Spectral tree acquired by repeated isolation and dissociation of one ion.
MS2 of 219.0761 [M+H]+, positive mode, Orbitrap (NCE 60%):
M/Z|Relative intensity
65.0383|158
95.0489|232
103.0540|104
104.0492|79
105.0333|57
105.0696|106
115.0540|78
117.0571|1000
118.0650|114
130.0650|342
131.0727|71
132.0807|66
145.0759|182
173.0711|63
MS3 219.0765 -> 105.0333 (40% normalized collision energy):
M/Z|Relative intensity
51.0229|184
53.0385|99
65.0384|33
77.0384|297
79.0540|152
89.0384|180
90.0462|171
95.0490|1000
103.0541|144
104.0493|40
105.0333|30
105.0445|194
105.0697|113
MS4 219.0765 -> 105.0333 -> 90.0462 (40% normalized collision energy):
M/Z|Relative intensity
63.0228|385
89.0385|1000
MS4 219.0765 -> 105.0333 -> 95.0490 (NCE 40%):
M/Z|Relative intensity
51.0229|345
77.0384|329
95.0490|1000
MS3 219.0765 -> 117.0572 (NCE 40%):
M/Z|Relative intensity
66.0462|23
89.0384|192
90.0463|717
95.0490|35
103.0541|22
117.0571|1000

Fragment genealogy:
C11H11N2O3+ -(C4H6N2O2)-> C7H5O+
1. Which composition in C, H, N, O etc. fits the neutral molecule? C11H10N2O3
2. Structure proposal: Cc1c[nH]c(=O)n1-c1ccc(C(=O)O)cc1
